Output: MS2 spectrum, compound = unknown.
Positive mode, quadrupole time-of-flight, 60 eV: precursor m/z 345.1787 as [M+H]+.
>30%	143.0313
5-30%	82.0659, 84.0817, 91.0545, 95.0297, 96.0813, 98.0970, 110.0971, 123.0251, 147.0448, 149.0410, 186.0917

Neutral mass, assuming [M+H]+: 345.1787 - 1.0073 = 344.1714 Da.
49 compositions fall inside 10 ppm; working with C17H23F3N2O2 (+0.8 ppm; RDBE 6).
Breaking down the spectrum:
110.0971 C7H12N+, loss of C10H12F3NO2
98.0970 C6H12N+, loss of C11H12F3NO2
96.0813 C6H10N+, loss of C11H14F3NO2
84.0817 C5H10N+, loss of C12H14F3NO2; tetrahydropyridinium (piperidine type)
82.0659 C5H8N+, loss of C12H16F3NO2
We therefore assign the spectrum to CC(Oc1ccccc1C(F)(F)F)C(=O)N1CCCC(CNC)C1, a compound of formula C17H23F3N2O2.
